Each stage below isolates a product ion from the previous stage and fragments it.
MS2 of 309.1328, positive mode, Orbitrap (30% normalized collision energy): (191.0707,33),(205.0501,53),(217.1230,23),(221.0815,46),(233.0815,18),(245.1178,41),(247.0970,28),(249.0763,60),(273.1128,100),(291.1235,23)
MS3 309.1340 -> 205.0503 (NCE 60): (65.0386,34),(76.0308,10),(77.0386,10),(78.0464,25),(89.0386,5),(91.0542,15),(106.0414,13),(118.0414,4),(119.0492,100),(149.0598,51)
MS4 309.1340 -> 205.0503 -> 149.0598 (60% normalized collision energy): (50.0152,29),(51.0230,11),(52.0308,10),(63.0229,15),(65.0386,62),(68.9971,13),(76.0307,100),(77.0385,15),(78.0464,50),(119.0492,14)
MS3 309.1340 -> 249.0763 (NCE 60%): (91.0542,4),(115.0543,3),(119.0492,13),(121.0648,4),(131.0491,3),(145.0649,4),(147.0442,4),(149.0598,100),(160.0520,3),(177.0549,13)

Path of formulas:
C16H21O6+ -(C5H12O2)-> C11H9O4+ -(C2O2)-> C9H9O2+
C16H21O6+ -(C3H8O)-> C13H13O5+
Adduct	[M+H]+
Formula	C16H20O6
Class	Phenylpropanoids and polyketides / Isocoumarins and derivatives
Smiles	COc1cc(OC)c2c(=O)oc(CC(O)CC(C)O)cc2c1
